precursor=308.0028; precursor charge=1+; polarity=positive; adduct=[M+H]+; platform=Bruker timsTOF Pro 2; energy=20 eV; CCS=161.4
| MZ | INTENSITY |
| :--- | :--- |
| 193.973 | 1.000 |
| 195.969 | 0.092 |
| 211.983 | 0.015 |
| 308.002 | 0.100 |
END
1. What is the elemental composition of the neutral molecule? C11H8F3NO2S2
2. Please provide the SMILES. CC(OC(=O)c1csc(-c2cccs2)n1)C(F)(F)F
